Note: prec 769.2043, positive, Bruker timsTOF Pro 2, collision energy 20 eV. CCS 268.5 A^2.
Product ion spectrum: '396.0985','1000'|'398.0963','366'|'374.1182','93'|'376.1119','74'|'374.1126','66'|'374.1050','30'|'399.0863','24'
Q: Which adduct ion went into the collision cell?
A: [2M+Na]+
Q: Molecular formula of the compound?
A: C20H20ClNO4
